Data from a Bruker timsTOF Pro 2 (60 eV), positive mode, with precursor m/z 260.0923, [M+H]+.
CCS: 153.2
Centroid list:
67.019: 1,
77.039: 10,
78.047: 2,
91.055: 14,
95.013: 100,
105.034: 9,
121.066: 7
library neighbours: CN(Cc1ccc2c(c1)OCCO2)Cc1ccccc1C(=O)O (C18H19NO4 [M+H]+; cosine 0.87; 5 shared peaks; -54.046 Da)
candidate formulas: C14H13NO4 (+2.2 ppm), C8H14N5O3P (+6.2 ppm), C9H19F2NOS2 (-10.0 ppm); 22 CHNOPSFCl formulas within 10 ppm
formula: C14H13NO4
fragments: 121.066 C8H9O+; 105.034 C7H5O+; 95.013 C5H3O2+; 91.055 C7H7+; 77.039 C6H5+
diagnostic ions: 91.055 = benzyl/tropylium, 77.039 = phenyl
name: methyl 2-[(furan-3-yl)formamido]-2-phenylacetate
smiles: c1cc(C(=O)NC(C(=O)OC)c2ccccc2)co1
